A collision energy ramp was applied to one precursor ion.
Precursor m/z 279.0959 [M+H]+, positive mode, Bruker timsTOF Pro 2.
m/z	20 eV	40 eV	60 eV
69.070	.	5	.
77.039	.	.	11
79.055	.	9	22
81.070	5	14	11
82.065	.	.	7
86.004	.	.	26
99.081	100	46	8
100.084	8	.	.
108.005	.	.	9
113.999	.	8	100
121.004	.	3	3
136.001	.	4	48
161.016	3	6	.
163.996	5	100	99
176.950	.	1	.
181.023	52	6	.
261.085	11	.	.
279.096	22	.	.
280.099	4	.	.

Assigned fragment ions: 261.085 C11H12F3N2O2+, 181.023 C5H4F3N2O2+, 163.996 C5HF3NO2+, 136.001 C4HF3NO+, 99.081 C6H11O+, 81.070 C6H9+, 79.055 C6H7+
What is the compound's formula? C11H13F3N2O3
Suggested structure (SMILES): CC1(CNC(=O)c2ncoc2C(F)(F)F)CCCO1
